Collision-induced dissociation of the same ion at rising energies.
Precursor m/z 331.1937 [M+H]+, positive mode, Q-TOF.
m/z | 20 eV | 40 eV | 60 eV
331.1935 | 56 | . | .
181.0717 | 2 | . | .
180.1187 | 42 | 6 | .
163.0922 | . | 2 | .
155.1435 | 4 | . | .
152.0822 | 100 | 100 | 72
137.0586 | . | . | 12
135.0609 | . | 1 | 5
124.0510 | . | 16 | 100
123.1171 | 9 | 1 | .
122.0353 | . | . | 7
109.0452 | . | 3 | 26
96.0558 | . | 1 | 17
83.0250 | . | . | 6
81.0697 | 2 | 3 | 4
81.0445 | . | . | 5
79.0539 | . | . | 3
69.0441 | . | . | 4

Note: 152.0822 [C7H10N3O+] is the top peak at low CE, replaced by 124.0510 [C5H6N3O+] once the energy is high.
Fragments	180.1187 C11H15FN+; 152.0822 C7H10N3O+; 137.0586 C6H7N3O+; 124.0510 C5H6N3O+; 109.0452 C7H6F+; 96.0558 C4H6N3+
Formula	C18H23FN4O
Smiles	N1(C(=O)Nc2cc(CC)nn2C)CCC(Cc2ccc(F)cc2)C1
